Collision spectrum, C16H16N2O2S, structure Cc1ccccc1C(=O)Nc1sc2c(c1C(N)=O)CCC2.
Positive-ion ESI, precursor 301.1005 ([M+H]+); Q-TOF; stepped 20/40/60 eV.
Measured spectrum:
above 30% of base peak: 91.0542 [C7H7+]	119.0497 [C8H7O+]	284.0753 [C16H14NO2S+]. below 5%: 65.0382.
